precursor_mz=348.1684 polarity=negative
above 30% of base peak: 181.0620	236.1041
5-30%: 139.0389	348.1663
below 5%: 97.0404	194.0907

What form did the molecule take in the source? [M-H]-. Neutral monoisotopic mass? 349.1750. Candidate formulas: C16H23N5O4 (+1.9 ppm), C11H24ClN9O2 (+4.4 ppm), C11H23F4N5O3 (+5.7 ppm), C16H28FNO4S (+9.6 ppm); 34 CHNOPSFCl formulas within 10 ppm. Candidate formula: C16H23N5O4. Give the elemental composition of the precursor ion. C16H22N5O4-. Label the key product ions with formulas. 236.1041 C11H14N3O3-, 97.0404 C4H5N2O-. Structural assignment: c1c(NC(=O)NC(c2nc(C(C)C)no2)C2CCOCC2)noc1C. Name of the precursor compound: 3-(5-methyl-1,2-oxazol-3-yl)-1-[(oxan-4-yl)[3-(propan-2-yl)-1,2,4-oxadiazol-5-yl]methyl]urea. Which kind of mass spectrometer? Bruker timsTOF Pro 2. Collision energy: 20 eV. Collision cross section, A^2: 192.4.
